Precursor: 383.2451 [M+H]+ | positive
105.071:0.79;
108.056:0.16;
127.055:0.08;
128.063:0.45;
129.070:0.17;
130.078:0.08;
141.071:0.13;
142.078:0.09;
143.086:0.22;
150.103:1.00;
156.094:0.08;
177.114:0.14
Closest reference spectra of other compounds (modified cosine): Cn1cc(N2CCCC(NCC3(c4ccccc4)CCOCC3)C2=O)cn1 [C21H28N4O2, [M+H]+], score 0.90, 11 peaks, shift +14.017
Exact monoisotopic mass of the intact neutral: 382.2369
Molecular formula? C22H30N4O2
Exercise: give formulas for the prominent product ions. 177.114 C9H13N4+, 150.103 C8H12N3+, 143.086 C11H11+, 141.071 C11H9+, 129.070 C10H9+, 128.063 C10H8+, 108.056 C5H6N3+, 105.071 C8H9+
Sum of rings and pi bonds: 10
Predicted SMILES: Cc1ccccc1C1(CNC2CCCN(c3cnn(C)c3)C2=O)CCOCC1
Instrument: Bruker timsTOF Pro 2
Which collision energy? 60 eV
CCS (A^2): 197.3
